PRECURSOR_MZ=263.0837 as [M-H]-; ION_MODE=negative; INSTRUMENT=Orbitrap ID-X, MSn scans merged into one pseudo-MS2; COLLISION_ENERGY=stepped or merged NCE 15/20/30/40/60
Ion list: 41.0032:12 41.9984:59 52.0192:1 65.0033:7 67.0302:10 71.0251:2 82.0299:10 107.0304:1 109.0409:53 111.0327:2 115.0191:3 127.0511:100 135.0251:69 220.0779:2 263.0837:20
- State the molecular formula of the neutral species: C13H13FN2O3
- Structure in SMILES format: O=C1CCC(NC(=O)Cc2ccc(F)cc2)C(=O)N1
